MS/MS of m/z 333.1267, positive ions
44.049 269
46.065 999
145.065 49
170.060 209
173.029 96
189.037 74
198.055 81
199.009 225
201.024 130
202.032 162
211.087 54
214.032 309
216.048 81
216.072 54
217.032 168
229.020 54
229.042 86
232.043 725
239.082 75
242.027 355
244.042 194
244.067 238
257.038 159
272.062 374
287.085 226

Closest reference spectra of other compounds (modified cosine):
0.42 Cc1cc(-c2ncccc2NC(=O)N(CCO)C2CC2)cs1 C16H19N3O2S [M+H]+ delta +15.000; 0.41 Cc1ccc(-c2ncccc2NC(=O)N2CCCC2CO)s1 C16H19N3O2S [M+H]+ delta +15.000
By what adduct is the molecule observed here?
[M+H]+
Molecular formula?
C17H20N2O3S
Assign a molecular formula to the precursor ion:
C17H21N2O3S+
Major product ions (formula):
287.085 C15H15N2O2S+, 272.062 C14H12N2O2S+, 244.067 C13H12N2OS+, 242.027 C13H8NO2S+, 232.043 C12H10NO2S+, 214.032 C12H8NOS+, 46.065 C2H8N+, 44.049 C2H6N+
Moieties:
ester, methoxy, benzene ring, thiophene
Any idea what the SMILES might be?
O=C(OCC)c1c(-c2ccc(OC)cc2)csc1N=CN(C)C
Instrument:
Orbitrap ID-X
Collision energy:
NCE 60
